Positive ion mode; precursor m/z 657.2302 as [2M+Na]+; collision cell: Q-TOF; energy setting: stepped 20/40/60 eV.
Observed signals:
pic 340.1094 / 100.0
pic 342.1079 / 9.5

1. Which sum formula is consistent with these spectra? C16H19N3O2S
